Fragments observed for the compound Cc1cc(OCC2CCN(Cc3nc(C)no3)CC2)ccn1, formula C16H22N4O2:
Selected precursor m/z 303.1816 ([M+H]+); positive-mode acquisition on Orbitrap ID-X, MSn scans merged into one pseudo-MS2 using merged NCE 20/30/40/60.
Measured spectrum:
41.0386/2|42.0338/2|55.0542/4|69.0446/28|82.0650/9|110.0963/13|138.0913/3|194.1288/100
